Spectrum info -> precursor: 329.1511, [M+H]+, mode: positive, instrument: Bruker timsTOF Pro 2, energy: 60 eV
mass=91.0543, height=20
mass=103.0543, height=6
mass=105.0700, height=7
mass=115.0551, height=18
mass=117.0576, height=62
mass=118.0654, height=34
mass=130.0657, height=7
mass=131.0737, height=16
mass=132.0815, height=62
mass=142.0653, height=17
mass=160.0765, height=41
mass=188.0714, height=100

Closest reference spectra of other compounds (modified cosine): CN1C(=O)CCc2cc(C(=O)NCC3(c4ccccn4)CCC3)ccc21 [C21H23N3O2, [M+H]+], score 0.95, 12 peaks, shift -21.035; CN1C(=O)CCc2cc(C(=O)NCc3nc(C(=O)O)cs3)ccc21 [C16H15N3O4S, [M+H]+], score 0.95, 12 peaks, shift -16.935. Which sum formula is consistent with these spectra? C18H20N2O4. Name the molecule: 7-(1-methyl-2-oxo-1,2,3,4-tetrahydroquinoline-6-carbonyl)-7-azabicyclo[2.2.1]heptane-2-carboxylic acid. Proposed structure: CN1C(=O)CCc2cc(C(=O)N3C4CCC3C(C(=O)O)C4)ccc21.
